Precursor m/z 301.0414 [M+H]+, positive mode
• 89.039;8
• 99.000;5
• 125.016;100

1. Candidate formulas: C12H13ClN2O3S (+1.9 ppm), C18H5FN2O2 (+2.1 ppm), C9H11ClF2N2O5 (+5.6 ppm), C12H16Cl2F2S (+7.8 ppm); 69 CHNOPSFCl formulas within 10 ppm
2. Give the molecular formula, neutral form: C12H13ClN2O3S
3. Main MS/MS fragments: 125.016 C7H6Cl+, 89.039 C7H5+
4. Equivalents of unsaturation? 7
5. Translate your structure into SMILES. COCc1noc(CS(=O)Cc2ccccc2Cl)n1
6. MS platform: Bruker timsTOF Pro 2
7. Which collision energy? stepped 20/40/60 eV
8. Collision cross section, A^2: 155.5
